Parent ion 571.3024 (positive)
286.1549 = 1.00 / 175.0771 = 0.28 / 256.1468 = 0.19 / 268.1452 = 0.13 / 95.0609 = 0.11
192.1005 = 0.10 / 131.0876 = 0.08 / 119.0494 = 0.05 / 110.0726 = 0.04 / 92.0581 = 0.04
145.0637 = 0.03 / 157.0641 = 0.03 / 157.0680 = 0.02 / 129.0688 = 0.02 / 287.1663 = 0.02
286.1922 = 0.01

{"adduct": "[2M+H]+", "neutral_mass": "285.1477", "formula": "C16H19N3O2", "precursor_ion": "C32H39N6O4+", "smiles": "Cc1n[nH]c(C)c1NC(=O)c1cccc(C2CCOC2)c1", "instrument": "Bruker timsTOF Pro 2", "collision_energy": "60 eV", "ccs": "256.6"}
